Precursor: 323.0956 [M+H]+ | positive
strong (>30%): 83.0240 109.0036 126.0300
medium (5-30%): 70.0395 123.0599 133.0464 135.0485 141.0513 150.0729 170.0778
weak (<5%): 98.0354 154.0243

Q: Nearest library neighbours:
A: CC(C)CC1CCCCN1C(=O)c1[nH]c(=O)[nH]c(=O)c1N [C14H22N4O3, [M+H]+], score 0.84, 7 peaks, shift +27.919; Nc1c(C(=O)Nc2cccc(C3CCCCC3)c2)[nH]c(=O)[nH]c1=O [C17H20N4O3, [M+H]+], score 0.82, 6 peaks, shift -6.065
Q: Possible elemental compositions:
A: C7H18ClF2N6O2P (-0.7 ppm), C8H20ClFN4O4S (+1.7 ppm), C14H12F2N4O3 (+1.8 ppm), C10H16F5N2O2P (+4.2 ppm), C14H15ClF4N2 (+7.2 ppm); 71 CHNOPSFCl formulas within 10 ppm
Q: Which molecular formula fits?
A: C14H12F2N4O3
Q: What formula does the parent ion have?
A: C14H13F2N4O3+
Q: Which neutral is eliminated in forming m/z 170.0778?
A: C5H3N3O3
Q: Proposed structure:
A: Nc1c(C(=O)N2CCc3c(F)ccc(F)c3C2)[nH]c(=O)[nH]c1=O
Q: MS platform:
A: Bruker timsTOF Pro 2
Q: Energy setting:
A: 60 eV
Q: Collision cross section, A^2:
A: 169.7
